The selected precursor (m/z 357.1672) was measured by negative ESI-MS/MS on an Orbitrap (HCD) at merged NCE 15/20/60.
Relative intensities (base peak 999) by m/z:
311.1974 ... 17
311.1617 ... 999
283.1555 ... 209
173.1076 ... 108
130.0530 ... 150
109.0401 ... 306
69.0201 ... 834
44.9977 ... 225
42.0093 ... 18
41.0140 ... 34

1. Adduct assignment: [M+HCOO]-
2. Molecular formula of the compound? C16H20N6O
3. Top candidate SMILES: CC(C)n1ccc2c(NC(=O)CCCn3cnnn3)cccc21
